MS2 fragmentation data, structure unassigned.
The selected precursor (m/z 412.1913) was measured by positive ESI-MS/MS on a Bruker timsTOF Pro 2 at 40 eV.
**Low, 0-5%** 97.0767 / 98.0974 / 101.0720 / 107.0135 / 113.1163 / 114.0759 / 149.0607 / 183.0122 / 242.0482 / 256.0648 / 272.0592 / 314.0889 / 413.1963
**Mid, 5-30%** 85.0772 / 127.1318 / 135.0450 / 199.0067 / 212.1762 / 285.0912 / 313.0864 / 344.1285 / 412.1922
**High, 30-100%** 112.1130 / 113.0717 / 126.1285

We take [M+H]+, so the intact neutral weighs 412.1913 - 1.0073 = 411.1840 Da.
102 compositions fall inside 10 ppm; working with C19H29N3O5S (+3.0 ppm; RDBE 7).
Reading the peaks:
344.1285 C14H22N3O5S+, loss of C5H8
313.0864 C13H17N2O5S+, loss of C6H13N
285.0912 C12H17N2O4S+, loss of C7H13NO
212.1762 C11H22N3O+, loss of C8H8O4S
199.0067 C8H7O4S+, loss of C11H23N3O
135.0450 C8H7O2+, loss of C11H23N3O3S
126.1285 C8H16N+, loss of C11H14N2O5S
113.0717 C5H9N2O+, loss of C14H21NO4S
112.1130 C7H14N+, loss of C12H16N2O5S
Which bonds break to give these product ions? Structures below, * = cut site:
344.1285 *N(C)CCN(CC(=O)NC)S(=O)(=O)c1cccc2c1OCCO2
313.0864 *CCN(CC(=O)NC)S(=O)(=O)c1cccc2c1OCCO2
285.0912 *CN(CCN(*)C)S(=O)(=O)c1cccc2c1OCCO2
212.1762 *N(CCN(C)C1CCCC1)CC(=O)NC
Identified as CNC(=O)CN(CCN(C)C1CCCC1)S(=O)(=O)c1cccc2c1OCCO2 (molecular formula C19H29N3O5S).
